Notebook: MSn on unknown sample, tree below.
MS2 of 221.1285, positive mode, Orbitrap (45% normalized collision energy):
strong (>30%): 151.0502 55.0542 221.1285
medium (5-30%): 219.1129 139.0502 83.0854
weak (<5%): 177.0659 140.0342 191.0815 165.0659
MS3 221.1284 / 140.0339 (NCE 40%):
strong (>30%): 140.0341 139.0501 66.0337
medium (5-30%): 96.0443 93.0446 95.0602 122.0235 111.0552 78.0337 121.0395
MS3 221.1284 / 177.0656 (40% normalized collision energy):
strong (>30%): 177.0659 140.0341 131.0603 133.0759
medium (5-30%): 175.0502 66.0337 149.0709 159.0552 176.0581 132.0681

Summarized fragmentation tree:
C12H17N2O2+, minus C3H8 gives C9H9N2O2+
Adduct: [M+H]+
Formula: C12H16N2O2
Smiles: CC1CCCN(c2cc(C(=O)O)ccn2)C1
